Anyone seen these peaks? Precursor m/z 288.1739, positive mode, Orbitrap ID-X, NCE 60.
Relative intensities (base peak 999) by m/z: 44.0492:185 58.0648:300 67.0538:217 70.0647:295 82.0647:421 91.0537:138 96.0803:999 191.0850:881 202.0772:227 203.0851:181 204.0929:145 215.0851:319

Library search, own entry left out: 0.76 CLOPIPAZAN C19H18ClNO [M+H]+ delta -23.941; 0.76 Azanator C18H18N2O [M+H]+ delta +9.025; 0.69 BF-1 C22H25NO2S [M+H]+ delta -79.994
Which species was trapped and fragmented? [M+H]+
Monoisotopic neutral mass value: 287.1674
Formulas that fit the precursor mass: C13H25N3O2S (-0.4 ppm), C13H22F5N (-2.1 ppm), C21H21N (-2.7 ppm), C10H23F2N3O4 (+3.3 ppm), C15H26ClNO2 (+4.9 ppm); 6 CHNOPSFCl formulas within 5 ppm
Formula: C21H21N
Which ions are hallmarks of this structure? 91.0537 = benzyl/tropylium
Total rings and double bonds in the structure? 12
Substructure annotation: tertiary amine; benzene ring
Putative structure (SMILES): CN1CCC(=C2c3ccccc3C=Cc3ccccc32)CC1
What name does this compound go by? Cyproheptadine
